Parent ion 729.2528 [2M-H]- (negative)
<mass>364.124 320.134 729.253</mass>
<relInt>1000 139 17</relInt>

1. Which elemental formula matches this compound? C18H23NO5S
2. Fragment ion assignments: 320.134 C17H22NO3S-
3. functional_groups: carboxylic acid; amide; sulfone; benzene ring
4. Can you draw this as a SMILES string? CS(=O)(=O)Cc1ccccc1CNC(=O)C1(C(=O)O)CC2(CCC2)C1
5. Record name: 2-({[2-(methanesulfonylmethyl)phenyl]methyl}carbamoyl)spiro[3.3]heptane-2-carboxylic acid
6. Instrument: Bruker timsTOF Pro 2
7. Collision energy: 20 eV
8. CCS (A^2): 261.9
